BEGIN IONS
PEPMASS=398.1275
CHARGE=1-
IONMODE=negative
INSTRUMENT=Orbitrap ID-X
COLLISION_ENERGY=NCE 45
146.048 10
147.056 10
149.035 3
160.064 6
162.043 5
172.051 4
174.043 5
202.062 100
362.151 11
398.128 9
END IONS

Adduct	[M-H]-
Formula	C21H22ClN3O3
Smiles	Cn1c(=O)[nH]c2ccc(C(=O)NCC3(c4ccccc4Cl)CCOCC3)cc21
